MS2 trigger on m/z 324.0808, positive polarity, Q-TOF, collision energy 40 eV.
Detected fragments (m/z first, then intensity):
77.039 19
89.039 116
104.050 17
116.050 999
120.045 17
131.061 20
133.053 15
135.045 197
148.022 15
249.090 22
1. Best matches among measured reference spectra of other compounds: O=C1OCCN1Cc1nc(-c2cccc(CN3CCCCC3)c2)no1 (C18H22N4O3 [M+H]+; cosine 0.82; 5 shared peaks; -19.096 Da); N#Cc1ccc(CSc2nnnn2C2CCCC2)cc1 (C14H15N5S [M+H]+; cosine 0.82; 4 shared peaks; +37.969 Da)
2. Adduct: [M+H]+
3. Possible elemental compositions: C11H19Cl2N5S (-0.9 ppm), C17H13N3O2S (+2.1 ppm), C14H12ClF2N5 (-4.4 ppm), C12H19FNO4PS (-6.6 ppm), C19H11F2NO2 (-7.0 ppm); 72 CHNOPSFCl formulas within 10 ppm
4. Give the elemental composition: C17H13N3O2S
5. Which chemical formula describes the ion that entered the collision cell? C17H14N3O2S+
6. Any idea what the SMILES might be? COc1ccccc1-c1nnc(SCc2ccccc2C#N)o1
7. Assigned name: 2-({[5-(2-methoxyphenyl)-1,3,4-oxadiazol-2-yl]sulfanyl}methyl)benzonitrile
